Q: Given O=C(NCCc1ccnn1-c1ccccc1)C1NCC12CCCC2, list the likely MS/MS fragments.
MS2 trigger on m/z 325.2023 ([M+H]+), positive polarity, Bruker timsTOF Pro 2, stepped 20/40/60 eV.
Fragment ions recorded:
325.2031	100	C19H25N4O+
296.1763	21	C18H22N3O+
214.0977	16	C12H12N3O+
188.1189	54	C11H14N3+
171.0922	75	C11H11N2+
159.0923	19	C10H11N2+
110.0970	39	C7H12N+
109.0653	39	C7H9O+
95.0860	19	C7H11+
79.0543	18	C6H7+
77.0386	18	C6H5+
